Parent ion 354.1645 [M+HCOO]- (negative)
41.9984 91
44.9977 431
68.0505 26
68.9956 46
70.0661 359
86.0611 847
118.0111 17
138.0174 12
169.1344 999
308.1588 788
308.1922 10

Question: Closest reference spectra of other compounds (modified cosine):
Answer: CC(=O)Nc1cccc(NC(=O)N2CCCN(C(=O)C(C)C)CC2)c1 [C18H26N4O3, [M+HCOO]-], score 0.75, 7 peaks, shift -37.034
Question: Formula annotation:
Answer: C13H22F3N3O2
Question: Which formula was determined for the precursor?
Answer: C14H23F3N3O4-
Question: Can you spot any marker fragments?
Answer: 41.9984 = cyanate
Question: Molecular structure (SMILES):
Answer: CC(C)C(=O)N1CCCN(C(=O)NC(C)C(F)(F)F)CC1
Question: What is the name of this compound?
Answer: 4-(2-methylpropanoyl)-N-(1,1,1-trifluoropropan-2-yl)-1,4-diazepane-1-carboxamide
Question: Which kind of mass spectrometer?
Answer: Orbitrap ID-X, MSn scans merged into one pseudo-MS2
Question: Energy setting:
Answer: stepped or merged NCE 15/20/40/60
